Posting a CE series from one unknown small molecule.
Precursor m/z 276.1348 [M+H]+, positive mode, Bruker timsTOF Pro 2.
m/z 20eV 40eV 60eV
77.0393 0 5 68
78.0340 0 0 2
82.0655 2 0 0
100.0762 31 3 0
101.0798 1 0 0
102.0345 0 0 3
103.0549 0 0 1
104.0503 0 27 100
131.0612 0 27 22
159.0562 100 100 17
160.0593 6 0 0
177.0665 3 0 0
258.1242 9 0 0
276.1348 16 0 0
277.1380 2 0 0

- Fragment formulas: 159.0562 C9H7N2O+, 131.0612 C8H7N2+, 100.0762 C5H10NO+, 77.0393 C6H5+
- Top-ranked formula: C14H17N3O3
- Propose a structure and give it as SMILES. C1C(O)CC(CO)N1C(=O)c1cc(C)cc2c[nH]nc12
